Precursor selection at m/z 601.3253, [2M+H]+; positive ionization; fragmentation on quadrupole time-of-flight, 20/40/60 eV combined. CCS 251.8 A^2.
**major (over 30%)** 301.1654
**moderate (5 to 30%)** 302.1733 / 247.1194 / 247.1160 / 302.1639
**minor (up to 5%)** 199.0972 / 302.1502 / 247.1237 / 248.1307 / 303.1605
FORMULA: C16H20N4O2
PRECURSOR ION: C32H41N8O4+
RDBE: 9
SMILES: Cc1nnc(-c2cccc(NC(=O)COCC3CC3)c2)n1C
NAME: 2-(cyclopropylmethoxy)-N-[3-(4,5-dimethyl-4H-1,2,4-triazol-3-yl)phenyl]acetamide
